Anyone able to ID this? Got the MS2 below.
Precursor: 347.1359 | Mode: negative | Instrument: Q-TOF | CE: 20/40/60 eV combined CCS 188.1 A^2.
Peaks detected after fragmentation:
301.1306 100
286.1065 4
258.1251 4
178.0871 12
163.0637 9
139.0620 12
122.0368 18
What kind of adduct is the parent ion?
[M+HCOO]-
Elemental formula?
C15H18N4O3
Can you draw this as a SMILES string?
COc1cccc2c1OCC(NC(=O)Nc1cnn(C)c1)C2
